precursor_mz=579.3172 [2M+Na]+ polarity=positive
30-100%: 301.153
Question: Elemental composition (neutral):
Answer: C15H22N2O3
Question: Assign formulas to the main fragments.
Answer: 301.153 C15H22N2NaO3+
Question: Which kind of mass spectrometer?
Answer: Bruker timsTOF Pro 2
Question: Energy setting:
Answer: 20 eV
Question: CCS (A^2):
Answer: 250.9
